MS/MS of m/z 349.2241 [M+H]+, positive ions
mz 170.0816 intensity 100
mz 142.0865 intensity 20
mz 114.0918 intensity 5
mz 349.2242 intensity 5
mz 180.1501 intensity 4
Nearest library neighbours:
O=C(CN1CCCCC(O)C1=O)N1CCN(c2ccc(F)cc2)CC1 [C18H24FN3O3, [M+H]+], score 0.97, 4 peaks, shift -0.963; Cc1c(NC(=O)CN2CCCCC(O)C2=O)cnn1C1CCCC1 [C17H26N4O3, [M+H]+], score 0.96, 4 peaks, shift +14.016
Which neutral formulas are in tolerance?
C18H28N4O3 (+2.0 ppm), C18H36O2S2 (+3.3 ppm), C11H25FN10O2 (+6.4 ppm); 22 CHNOPSFCl formulas within 10 ppm
Which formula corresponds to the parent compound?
C18H28N4O3
Deduce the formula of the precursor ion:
C18H29N4O3+
Annotate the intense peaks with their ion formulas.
180.1501 C10H18N3+, 170.0816 C8H12NO3+, 142.0865 C7H12NO2+, 114.0918 C6H12NO+
Lost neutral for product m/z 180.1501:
C8H11NO3
Annotation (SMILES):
CCn1nccc1C1CCN(C(=O)CN2CCCCC(O)C2=O)CC1
Instrument:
Bruker timsTOF Pro 2
Energy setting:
20 eV
Collision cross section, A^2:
176.9
